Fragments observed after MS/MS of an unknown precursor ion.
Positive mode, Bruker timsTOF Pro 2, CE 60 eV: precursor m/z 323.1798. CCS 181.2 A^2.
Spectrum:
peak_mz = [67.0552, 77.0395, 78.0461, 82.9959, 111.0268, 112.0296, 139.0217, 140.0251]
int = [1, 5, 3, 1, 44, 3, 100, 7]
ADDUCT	[M+H]+
FORMULA	C17H26N2O2S
SMILES	Cc1scc(C(=O)N2CCC(C3CC(N)CCO3)CC2)c1C
